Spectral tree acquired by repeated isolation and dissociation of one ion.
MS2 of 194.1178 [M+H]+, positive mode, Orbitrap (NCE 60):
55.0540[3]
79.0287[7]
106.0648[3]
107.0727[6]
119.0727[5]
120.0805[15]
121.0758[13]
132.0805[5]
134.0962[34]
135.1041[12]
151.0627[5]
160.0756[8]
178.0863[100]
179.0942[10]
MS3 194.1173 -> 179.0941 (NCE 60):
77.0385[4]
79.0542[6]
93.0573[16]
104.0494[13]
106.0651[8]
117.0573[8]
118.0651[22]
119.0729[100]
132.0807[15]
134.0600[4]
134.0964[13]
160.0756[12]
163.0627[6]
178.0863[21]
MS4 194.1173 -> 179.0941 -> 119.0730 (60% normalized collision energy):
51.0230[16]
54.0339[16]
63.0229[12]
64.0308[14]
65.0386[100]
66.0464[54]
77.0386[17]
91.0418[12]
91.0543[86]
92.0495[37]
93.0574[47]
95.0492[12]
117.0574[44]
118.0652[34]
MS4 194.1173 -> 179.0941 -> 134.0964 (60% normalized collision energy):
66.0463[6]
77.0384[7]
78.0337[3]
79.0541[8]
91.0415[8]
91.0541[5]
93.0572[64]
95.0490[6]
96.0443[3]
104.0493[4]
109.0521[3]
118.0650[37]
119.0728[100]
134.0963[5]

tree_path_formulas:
C11H16NO2+ -(CH3)-> C10H13NO2+ -(C2H4O2)-> C8H9N+
C11H16NO2+ -(CH3)-> C10H13NO2+ -(CHO2)-> C9H12N+
Give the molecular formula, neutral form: C11H15NO2. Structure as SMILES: CCc1nc(C(C)C)ccc1C(=O)O.
